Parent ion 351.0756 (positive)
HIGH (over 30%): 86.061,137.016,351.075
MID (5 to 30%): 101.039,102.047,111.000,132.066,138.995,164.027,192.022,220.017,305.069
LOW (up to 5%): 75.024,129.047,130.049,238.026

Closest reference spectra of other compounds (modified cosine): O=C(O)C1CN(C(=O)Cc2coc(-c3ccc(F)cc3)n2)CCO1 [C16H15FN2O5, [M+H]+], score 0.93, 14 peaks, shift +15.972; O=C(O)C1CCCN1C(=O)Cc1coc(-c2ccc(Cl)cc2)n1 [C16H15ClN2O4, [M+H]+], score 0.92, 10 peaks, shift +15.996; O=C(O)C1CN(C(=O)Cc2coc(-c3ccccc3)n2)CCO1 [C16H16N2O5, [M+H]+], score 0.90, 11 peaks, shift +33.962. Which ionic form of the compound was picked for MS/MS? [M+H]+. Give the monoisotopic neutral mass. 350.0669. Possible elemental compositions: C16H15ClN2O5 (+3.9 ppm), C14H17ClF2N2O2S (+4.5 ppm), C17H10N4O5 (+9.2 ppm); 129 CHNOPSFCl formulas within 10 ppm. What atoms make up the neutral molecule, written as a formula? C16H15ClN2O5. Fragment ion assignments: 220.017 C11H7ClNO2+, 192.022 C10H7ClNO+, 164.027 C9H7ClN+, 132.066 C5H10NO3+, 86.061 C4H8NO+. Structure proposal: O=C(O)C1CN(C(=O)Cc2coc(-c3ccc(Cl)cc3)n2)CCO1. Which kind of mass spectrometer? Bruker timsTOF Pro 2. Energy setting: 20/40/60 eV combined. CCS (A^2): 179.8.
